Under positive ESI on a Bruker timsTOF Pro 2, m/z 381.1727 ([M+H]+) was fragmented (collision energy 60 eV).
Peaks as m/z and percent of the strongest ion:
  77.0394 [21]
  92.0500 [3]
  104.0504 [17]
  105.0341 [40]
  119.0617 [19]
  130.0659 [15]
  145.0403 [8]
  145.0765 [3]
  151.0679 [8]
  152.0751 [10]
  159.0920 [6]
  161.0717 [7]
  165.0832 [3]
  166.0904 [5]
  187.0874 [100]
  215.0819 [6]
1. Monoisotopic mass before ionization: 380.1649
2. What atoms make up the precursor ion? C21H22FN4O2+
3. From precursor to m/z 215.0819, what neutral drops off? C9H11FN2
4. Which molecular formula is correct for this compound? C21H21FN4O2
5. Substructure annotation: amide, aniline nitrogen, benzene ring, aryl fluoride
6. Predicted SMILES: CN1CCN(C(=O)CCCc2nnc(-c3ccccc3)o2)c2cc(F)ccc21
7. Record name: 1-(7-fluoro-4-methyl-1,2,3,4-tetrahydroquinoxalin-1-yl)-4-(5-phenyl-1,3,4-oxadiazol-2-yl)butan-1-one
